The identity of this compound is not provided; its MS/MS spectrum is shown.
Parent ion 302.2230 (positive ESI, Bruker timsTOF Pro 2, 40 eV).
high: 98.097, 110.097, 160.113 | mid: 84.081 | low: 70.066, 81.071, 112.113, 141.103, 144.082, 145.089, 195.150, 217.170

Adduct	[M+H]+
Neutral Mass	301.2154
Precursor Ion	C18H28N3O+
Fragments	160.113 C11H14N+; 145.089 C10H11N+; 110.097 C7H12N+; 98.097 C6H12N+; 84.081 C5H10N+
Formula	C18H27N3O
Rdbe	7
Smiles	C=CCNC(=O)C(C)N1CCC(Nc2ccc(C)cc2)CC1
